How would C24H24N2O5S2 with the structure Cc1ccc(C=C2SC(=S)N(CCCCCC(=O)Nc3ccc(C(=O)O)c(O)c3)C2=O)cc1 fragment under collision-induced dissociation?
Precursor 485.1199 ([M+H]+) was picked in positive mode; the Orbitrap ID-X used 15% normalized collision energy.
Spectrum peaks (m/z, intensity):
+++ (> 30 %): 136.039 / 332.078
++ (5–30 %): 175.050 / 407.172
+ (≤ 5 %): 304.083
